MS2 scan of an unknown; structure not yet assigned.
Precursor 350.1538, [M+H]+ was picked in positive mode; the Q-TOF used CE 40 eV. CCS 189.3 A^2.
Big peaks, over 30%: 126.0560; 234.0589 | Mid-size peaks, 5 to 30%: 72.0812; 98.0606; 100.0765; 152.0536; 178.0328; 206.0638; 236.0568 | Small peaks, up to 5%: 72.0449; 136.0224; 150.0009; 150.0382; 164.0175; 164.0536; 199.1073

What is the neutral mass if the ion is [M+H]+? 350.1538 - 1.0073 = 349.1465 Da.
The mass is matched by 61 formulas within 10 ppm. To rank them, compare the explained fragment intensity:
C11H24N7O2PS +4.4 ppm, 97%
C10H20FN9O2S +5.9 ppm, 97%
C17H23N3O3S +1.5 ppm, 96%
Coverage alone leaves C17H23N3O3S and C11H24N7O2PS tied. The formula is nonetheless C17H23N3O3S (+1.5 ppm, RDBE 8).
Taking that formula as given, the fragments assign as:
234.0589 C12H12NO2S+, loss of C5H12N2O
206.0638 C11H12NOS+, loss of C6H12N2O2
152.0536 C8H10NS+, loss of C9H14N2O3
126.0560 C6H8NO2+, loss of C11H16N2OS
100.0765 C5H10NO+, loss of C12H14N2O2S
98.0606 C5H8NO+, loss of C12H16N2O2S
72.0812 C4H10N+, loss of C13H14N2O3S
Cleaved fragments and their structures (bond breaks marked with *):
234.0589 *C(=O)CCC(=O)N1CCSc2ccccc21
206.0638 *CCC(=O)N1CCSc2ccccc21
152.0536 *N1CCSc2ccccc21
100.0765 *C(C)C(=O)NCC
Note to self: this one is C(C)NC(=O)C(C)NC(=O)CCC(=O)N1CCSc2ccccc21, C17H23N3O3S.
